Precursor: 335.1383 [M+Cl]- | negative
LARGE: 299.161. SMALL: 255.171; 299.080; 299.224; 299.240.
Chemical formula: C14H24N2O5
Top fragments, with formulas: 299.161 C14H23N2O5-
What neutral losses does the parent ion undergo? ClH (hydrogen chloride) to 299.161
Structure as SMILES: O=C(CC(C)CC(=O)O)NC1CCN(C(=O)OCC)CC1
MS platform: Orbitrap ID-X
CE: NCE 20%
